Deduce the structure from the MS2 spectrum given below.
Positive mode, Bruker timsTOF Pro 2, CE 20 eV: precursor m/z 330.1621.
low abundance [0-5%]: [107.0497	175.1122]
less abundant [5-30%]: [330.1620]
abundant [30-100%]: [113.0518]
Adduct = [M+H]+
Neutral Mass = 329.1540
Precursor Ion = C18H21FN3O2+
Fragments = 113.0518 C5H6FN2+
Formula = C18H20FN3O2
Rdbe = 10
Groups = urea; benzene ring; pyridine; aryl fluoride
Smiles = O=C(NCc1ccccc1OC1CCCC1)Nc1ccncc1F
